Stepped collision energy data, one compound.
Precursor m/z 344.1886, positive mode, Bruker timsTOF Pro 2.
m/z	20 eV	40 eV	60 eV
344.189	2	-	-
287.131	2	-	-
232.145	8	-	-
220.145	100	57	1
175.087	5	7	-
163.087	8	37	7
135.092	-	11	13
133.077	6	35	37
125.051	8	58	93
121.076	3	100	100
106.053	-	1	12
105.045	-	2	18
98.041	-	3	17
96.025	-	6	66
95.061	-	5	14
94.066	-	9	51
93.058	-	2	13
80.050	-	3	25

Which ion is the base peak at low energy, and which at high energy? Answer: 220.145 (C12H18N3O+) and 121.076 (C7H9N2+), respectively.
Q: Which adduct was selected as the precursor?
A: [M+H]+
Q: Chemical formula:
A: C18H22FN5O
Q: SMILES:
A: N(CC1CCC(=O)N(C2CC2)C1c1cnn(C)c1)c1ccc(F)cn1
